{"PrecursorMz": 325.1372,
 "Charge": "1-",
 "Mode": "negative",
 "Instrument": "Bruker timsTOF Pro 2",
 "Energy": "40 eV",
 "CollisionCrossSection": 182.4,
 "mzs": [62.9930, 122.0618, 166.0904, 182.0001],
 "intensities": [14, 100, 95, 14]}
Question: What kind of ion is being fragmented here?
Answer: [M-H]-
Question: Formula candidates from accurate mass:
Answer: C16H20F2N2O3 (+0.9 ppm), C21H23ClO (+2.2 ppm), C19H22N2OS (-2.5 ppm), C9H23N6O5P (-7.0 ppm), C18H27ClOS (-8.1 ppm); 43 CHNOPSFCl formulas within 10 ppm
Question: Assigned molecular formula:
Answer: C16H20F2N2O3
Question: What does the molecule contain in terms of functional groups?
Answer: amide
Question: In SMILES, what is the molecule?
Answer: Cc1cc(C2(C(=O)NC3CC4C(C3)C4(F)F)CCOCC2)on1
